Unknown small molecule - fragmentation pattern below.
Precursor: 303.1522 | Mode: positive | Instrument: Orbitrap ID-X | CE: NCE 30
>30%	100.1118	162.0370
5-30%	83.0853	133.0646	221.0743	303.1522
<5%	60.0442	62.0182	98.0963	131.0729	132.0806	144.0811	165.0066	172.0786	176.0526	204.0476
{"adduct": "[M+H]+", "neutral_mass": "302.1453", "precursor_ion": "C17H23N2OS+", "formula": "C17H22N2OS", "groups": "amide, thioether, benzene ring, indole", "smiles": "Cn1cc(SCC(=O)NC2CCCCC2)c2ccccc21"}
